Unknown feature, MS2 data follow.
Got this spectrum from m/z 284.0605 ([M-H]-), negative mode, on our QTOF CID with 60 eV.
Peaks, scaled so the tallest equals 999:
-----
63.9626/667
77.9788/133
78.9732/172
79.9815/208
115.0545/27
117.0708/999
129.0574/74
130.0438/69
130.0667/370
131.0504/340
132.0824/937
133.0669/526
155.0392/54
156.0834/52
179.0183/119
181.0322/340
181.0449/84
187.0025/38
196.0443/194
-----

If [M-H]- is correct, the neutral compound is 284.0605 + 1.0073 = 285.0678 Da.
Candidates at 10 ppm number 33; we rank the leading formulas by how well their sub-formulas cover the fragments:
C10H12FN5O2S -6.3 ppm, 99%
C11H16N3O2PS -8.1 ppm, 99%
C12H15NO5S +2.4 ppm, 98%
C11H13FN3O3P -0.3 ppm, 88%
C14H12N3O2P +3.7 ppm, 81%
Candidate C12H15NO5S preferred (+2.4 ppm, RDBE 6); candidates such as C10H12FN5O2S achieve the same coverage only with more heteroatom kinds.
Sub-formulas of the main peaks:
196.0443 C9H10NO2S-, loss of C3H4O3
181.0322 C9H9O2S-, loss of C3H5NO3
179.0183 C9H7O2S-, loss of C3H7NO3
117.0708 C9H9-, loss of C3H5NO5S
79.9815 H2NO2S-, loss of C12H12O3
78.9732 HNO2S-, loss of C12H13O3
63.9626 O2S-, loss of C12H14NO3
Fragment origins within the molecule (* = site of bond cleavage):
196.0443 *NS(=O)(=O)c1ccc2c(c1)CCC2
181.0322 *S(=O)(=O)c1ccc2c(c1)CCC2
179.0183 *S(=O)(=O)c1ccc2c(c1)CCC2
117.0708 *c1ccc2c(c1)CCC2
Our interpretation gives 2-(2,3-dihydro-1H-indene-5-sulfonamido)-3-hydroxypropanoic acid (C12H15NO5S): O=C(O)C(CO)NS(=O)(=O)c1ccc2c(c1)CCC2
